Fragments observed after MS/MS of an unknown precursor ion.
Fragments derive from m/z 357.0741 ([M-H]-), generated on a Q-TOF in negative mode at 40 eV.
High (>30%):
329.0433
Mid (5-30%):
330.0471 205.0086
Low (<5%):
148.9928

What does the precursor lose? C2H4 (ethylene) to 329.0433. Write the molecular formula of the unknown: C18H18N2O2S2. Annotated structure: O=C1CCSc2ccc(C(=O)N3CCCC3c3cccs3)cc2N1. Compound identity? 7-[2-(thiophen-2-yl)pyrrolidine-1-carbonyl]-2,3,4,5-tetrahydro-1,5-benzothiazepin-4-one.
